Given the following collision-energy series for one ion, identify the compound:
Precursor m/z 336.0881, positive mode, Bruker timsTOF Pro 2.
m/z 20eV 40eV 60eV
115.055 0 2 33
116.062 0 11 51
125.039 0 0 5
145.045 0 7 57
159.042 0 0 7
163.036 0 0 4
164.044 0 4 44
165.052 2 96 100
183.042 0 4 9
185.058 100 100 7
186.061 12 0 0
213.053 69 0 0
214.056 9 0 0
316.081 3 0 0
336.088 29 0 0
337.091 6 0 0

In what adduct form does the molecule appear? [M+H]+. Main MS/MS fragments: 213.053 C11H8F3O+, 185.058 C10H8F3+, 145.045 C10H6F+, 116.062 C9H8+, 115.055 C9H7+. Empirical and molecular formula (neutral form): C14H16F3NO3S. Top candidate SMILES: CS(=O)(=O)CCNC(=O)C1(c2cccc(C(F)(F)F)c2)CC1.
